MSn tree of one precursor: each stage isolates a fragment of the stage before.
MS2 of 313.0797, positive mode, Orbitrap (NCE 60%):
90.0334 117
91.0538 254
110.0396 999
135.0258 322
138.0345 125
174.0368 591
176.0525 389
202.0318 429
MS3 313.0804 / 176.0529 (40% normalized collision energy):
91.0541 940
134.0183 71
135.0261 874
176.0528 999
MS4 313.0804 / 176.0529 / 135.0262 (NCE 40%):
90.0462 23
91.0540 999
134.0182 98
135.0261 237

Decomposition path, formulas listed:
C17H14FN2OS+, minus C7H4FNO gives C10H10NS+, minus C2H3N gives C8H7S+
Anyone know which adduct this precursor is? [M+H]+
What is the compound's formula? C17H13FN2OS
Q: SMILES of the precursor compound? Cc1nc(-c2ccc(C(=O)Nc3ccccc3F)cc2)cs1
